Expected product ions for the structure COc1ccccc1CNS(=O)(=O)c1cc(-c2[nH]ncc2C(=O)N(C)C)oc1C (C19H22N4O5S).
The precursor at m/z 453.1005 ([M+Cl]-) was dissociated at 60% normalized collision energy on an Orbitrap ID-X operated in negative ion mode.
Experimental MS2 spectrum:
ms2 = [(79.9804,100.0),(64.9696,45.8),(63.9618,24.2,"O2S-"),(216.0764,21.3),(112.9848,18.9),(172.0268,18.6)]
